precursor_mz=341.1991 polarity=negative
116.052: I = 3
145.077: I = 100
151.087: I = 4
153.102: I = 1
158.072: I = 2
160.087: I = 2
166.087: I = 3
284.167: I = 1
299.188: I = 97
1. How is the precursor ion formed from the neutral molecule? [M-H]-
2. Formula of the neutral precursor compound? C19H26N4O2
3. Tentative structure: CC(=O)NC1(C(=O)NCc2nc3cc(C)ccc3n2C)CCCCC1
4. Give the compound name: N-[(1,5-dimethyl-1H-1,3-benzodiazol-2-yl)methyl]-1-acetamidocyclohexane-1-carboxamide
5. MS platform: Bruker timsTOF Pro 2
6. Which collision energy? 40 eV
7. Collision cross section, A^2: 190.5
